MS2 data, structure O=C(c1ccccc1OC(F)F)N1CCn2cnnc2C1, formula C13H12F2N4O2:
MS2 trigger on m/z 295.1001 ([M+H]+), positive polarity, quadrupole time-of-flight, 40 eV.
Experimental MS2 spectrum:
strong (>30%): 95.030 [C6H4F+] 123.024 [C7H4FO+] 171.026 [C8H5F2O2+]
medium (5-30%): 72.025 107.061 121.029 [C7H5O2+] 127.067 155.073
